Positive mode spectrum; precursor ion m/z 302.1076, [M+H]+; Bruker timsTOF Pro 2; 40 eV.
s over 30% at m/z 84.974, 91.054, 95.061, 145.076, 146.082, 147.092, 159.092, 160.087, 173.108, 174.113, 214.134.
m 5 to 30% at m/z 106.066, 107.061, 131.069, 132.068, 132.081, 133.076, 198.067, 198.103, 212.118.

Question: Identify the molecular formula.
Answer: C14H15N5OS
Question: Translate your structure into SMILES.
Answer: Cn1nccc1C1=CC2CCC(C1)N2C(=O)c1csnn1
